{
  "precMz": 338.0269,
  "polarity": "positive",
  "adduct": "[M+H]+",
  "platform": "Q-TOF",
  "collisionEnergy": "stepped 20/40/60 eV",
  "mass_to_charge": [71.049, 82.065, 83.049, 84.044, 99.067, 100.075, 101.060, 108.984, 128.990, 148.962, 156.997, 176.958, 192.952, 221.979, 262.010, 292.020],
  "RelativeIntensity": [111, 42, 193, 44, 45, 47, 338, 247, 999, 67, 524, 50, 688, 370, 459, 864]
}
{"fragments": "292.020 C11H12ClFNO3S+, 192.952 C6H3ClFO2S+, 128.990 C6H3ClF+", "neutral_losses": "CH2O2 (formic acid (or H2O + CO)) to 292.020", "formula": "C12H13ClFNO5S", "name": "2-(3-chloro-2-fluorobenzenesulfonamido)-2-(oxolan-3-yl)acetic acid", "smiles": "O=C(O)C(NS(=O)(=O)c1cccc(Cl)c1F)C1CCOC1"}
